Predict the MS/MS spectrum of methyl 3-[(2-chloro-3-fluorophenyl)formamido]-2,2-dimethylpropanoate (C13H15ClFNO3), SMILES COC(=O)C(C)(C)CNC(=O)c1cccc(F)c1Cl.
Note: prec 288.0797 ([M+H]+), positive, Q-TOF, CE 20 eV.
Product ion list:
         m/z    intensità assegnazione
    128.9908         0.03     C6H3ClF+
    156.9857         0.54    C7H3ClFO+
    228.0589         1.00 C11H12ClFNO+
    256.0547         0.74 C12H12ClFNO2+
